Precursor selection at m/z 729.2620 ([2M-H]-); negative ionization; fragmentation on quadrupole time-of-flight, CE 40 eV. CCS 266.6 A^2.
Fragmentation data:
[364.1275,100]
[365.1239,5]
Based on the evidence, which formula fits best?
C18H18F3N3O2
Annotate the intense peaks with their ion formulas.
364.1275 C18H17F3N3O2-
